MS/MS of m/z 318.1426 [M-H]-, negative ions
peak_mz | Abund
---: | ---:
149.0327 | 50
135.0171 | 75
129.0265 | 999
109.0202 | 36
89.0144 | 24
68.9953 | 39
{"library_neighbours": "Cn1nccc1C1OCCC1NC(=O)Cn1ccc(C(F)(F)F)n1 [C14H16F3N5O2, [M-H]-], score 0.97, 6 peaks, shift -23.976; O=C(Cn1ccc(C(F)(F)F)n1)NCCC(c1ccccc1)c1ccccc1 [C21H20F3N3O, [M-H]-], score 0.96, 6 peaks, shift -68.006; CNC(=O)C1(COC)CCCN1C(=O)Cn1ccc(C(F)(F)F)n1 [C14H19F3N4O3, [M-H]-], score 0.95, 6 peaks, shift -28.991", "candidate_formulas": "C12H25N5OS2 (-0.6 ppm), C12H17N9O2 (-2.0 ppm), C7H17F4N9O (+2.1 ppm), C14H20F3N3O2 (-2.8 ppm); 16 CHNOPSFCl formulas within 5 ppm", "formula": "C14H20F3N3O2", "fragments": "149.0327 C5H4F3N2-; 135.0171 C4H2F3N2-; 129.0265 C5H3F2N2-; 109.0202 C5H2FN2-; 68.9953 CF3-", "smiles": "CC1(C)CC(NC(=O)Cn2ccc(C(F)(F)F)n2)C(C)(C)O1", "instrument": "Orbitrap ID-X", "collision_energy": "NCE 45%"}
